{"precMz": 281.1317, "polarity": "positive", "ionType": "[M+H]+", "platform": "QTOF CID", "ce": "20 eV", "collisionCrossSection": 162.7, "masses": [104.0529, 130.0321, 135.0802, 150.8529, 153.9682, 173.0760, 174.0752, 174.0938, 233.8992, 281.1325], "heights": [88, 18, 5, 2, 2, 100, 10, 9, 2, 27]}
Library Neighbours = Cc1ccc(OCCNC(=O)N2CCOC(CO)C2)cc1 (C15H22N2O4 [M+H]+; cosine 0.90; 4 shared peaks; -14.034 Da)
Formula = C14H20N2O2S
Fragments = 173.0760 C7H13N2OS+, 130.0321 C5H8NOS+, 104.0529 C4H10NS+
Smiles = Cc1ccccc1OCCNC(=O)N1CCSCC1
Name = N-[2-(2-methylphenoxy)ethyl]thiomorpholine-4-carboxamide
